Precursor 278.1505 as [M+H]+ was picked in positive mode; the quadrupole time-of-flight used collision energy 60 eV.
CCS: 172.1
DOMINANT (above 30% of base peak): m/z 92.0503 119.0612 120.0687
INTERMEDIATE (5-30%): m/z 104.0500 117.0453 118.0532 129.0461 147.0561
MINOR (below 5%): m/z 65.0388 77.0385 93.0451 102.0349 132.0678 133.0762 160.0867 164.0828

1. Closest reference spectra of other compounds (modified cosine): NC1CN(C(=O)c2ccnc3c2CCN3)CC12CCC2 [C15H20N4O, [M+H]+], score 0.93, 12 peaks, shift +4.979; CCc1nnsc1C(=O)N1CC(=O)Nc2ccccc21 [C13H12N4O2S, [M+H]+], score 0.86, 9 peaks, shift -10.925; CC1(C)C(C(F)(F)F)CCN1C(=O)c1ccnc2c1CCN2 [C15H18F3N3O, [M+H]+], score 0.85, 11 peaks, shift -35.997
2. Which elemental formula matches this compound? C14H19N3O3
3. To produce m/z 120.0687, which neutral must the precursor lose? C7H12NO3
4. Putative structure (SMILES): O=C(NC(CC(C)C)C(=O)O)c1ccnc2c1CCN2
